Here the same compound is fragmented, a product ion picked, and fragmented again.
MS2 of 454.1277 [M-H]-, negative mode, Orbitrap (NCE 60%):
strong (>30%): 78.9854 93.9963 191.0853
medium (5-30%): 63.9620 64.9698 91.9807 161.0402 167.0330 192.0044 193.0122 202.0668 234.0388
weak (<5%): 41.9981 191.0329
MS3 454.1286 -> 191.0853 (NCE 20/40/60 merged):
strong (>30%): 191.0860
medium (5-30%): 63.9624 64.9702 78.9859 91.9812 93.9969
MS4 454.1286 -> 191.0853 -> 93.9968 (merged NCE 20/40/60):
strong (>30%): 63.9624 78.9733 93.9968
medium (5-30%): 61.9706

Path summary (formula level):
C20H25FN3O4S2- -(C13H10FNO2S)-> C7H15N2O2S- -(C6H11N)-> CH4NO2S-
Question: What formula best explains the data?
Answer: C20H26FN3O4S2
Question: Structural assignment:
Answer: CS(=O)(=O)NCC1CCCCN1C(=O)C1CSC2(c3ccc(F)cc3)CCC(=O)N12
